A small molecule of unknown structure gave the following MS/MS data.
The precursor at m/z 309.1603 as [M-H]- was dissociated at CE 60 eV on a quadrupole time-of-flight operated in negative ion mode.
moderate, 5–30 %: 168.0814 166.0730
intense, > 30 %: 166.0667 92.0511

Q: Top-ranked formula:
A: C19H22N2O2
Q: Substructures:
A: amide, aniline nitrogen, benzene ring
Q: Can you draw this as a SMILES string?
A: O=C(NCCC1CCCO1)c1ccccc1Nc1ccccc1
